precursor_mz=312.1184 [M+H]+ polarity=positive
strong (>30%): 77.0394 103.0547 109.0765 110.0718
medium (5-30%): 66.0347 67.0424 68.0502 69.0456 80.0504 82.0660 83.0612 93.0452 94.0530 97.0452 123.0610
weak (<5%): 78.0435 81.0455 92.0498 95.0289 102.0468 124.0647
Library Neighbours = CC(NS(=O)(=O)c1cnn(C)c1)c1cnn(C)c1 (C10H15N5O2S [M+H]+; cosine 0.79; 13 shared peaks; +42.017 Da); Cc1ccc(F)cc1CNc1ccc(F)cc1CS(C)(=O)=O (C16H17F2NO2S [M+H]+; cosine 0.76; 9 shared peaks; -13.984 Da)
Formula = C14H18FN3O2S
Fragments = 110.0718 C5H8N3+, 109.0765 C6H9N2+, 103.0547 C8H7+
Smiles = Cc1cc(S(=O)(=O)NC(C)c2cnn(C)c2)cc(C)c1F
Instrument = Bruker timsTOF Pro 2
Collision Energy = 60 eV
Ccs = 178.7
